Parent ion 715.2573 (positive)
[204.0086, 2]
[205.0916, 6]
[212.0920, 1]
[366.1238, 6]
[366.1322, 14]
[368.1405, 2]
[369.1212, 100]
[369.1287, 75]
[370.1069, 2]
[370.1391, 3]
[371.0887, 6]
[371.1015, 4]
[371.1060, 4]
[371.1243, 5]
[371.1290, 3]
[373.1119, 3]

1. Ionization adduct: [2M+Na]+
2. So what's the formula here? C18H22N2O3S
3. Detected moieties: amide, benzene ring, thiazole
4. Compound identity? N-[2-(2-methyl-1,3-thiazol-4-yl)ethyl]-3-[(oxolan-2-yl)methoxy]benzamide
5. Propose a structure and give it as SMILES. Cc1nc(CCNC(=O)c2cccc(OCC3CCCO3)c2)cs1
6. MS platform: Bruker timsTOF Pro 2
7. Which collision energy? 60 eV
8. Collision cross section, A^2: 258.6
